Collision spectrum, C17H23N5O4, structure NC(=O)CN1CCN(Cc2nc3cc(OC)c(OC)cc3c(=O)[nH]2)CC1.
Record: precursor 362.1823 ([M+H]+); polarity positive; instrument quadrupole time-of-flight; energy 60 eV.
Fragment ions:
70.066 5 C4H8N+
82.066 5 C5H8N+
83.061 13 C4H7N2+
96.069 2 C5H8N2+
97.076 21 C5H9N2+
98.085 100 C5H10N2+
111.092 32 C6H11N2+
141.090 3
156.113 2 C7H14N3O+
189.067 6 C10H9N2O2+
190.049 4 C10H8NO3+
191.046 2 C9H7N2O3+
192.066 9
Collision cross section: 189.5
